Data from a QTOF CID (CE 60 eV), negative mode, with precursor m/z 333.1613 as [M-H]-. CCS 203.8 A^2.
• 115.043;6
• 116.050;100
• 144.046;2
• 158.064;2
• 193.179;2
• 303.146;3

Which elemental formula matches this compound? C21H22N2O2
Annotated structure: O=C(c1cc2ccccc2[nH]1)N1CCC(c2ccccc2CO)CC1
Name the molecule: {2-[1-(1H-indole-2-carbonyl)piperidin-4-yl]phenyl}methanol
